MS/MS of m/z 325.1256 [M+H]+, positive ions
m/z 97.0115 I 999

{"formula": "C13H17FN6OS", "precursor_ion": "C13H18FN6OS+", "smiles": "O=C(Cn1cnnn1)NCC1CC(F)CN1Cc1cccs1", "instrument": "Bruker timsTOF Pro 2", "collision_energy": "60 eV"}
